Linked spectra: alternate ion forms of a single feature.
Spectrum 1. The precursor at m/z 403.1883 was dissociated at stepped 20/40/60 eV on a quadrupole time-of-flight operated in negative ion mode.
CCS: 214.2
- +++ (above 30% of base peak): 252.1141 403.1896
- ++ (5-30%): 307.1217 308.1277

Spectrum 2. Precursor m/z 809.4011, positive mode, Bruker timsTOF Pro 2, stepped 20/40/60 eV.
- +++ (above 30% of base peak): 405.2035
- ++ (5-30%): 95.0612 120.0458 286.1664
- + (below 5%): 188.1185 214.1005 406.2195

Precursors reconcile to 404.1956 from 403.1883 as [M-H]-, 404.1969 from 809.4011 as [2M+H]+.
1. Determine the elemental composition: C22H24N6O2
2. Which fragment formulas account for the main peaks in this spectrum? from the [M-H]- precursor, 308.1277 C17H16N4O2-; 307.1217 C17H15N4O2-; 252.1141 C15H14N3O-
3. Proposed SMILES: Cc1ccc(NC(=O)c2ccc(NCc3nccn3C)cc2)cc1N1CCNC1=O
4. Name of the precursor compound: 4-{[(1-methyl-1H-imidazol-2-yl)methyl]amino}-N-[4-methyl-3-(2-oxoimidazolidin-1-yl)phenyl]benzamide
